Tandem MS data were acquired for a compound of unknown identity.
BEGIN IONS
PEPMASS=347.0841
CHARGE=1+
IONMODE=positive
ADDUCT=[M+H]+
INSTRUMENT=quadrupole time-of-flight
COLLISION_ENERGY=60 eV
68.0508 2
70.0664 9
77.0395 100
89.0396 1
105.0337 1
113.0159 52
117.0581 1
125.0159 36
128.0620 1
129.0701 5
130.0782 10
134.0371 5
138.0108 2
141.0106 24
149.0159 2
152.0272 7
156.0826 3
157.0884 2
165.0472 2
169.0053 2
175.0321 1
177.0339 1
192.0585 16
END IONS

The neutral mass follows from [M+H]+ as 347.0841 - 1.0073 = 346.0768 Da.
Of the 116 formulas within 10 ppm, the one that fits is C14H19ClN2O4S (+4.1 ppm, RDBE 6).
Assign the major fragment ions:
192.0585 C11H11ClN+, loss of C3H9NO4S
152.0272 C8H7ClN+, loss of C6H13NO4S
141.0106 C7H6ClO+, loss of C7H14N2O3S
125.0159 C7H6Cl+, loss of C7H14N2O4S; chlorobenzyl
113.0159 C6H6Cl+, loss of C8H14N2O4S
77.0395 C6H5+, loss of C8H15ClN2O4S; phenyl
70.0664 C4H8N+, loss of C10H12ClNO4S; pyrrolinium (proline/pyrrolidine immonium)
Structural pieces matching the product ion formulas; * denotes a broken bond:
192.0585 *C1CCN(C(*)c2cccc(Cl)c2)C1
125.0159 *C(*)c1cccc(Cl)c1
113.0159 *c1cccc(Cl)c1
77.0395 *c1cccc(*)c1
Formula C14H19ClN2O4S - structure Clc1cccc(C(C(=O)O)N2CCC(S(=O)(=O)NCC)C2)c1.
